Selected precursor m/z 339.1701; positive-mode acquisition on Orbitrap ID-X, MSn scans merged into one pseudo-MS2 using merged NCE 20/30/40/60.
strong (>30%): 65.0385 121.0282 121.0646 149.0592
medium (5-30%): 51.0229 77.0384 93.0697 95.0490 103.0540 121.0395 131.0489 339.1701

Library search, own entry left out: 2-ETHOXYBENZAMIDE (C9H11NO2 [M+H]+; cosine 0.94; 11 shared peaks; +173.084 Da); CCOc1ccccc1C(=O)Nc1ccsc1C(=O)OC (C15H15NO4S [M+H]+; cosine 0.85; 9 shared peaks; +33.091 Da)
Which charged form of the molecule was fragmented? [M+H]+
Determine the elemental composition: C20H22N2O3
What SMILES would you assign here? CCOc1ccccc1C(=O)Nc1cccc(NC(=O)C2CC2)c1C
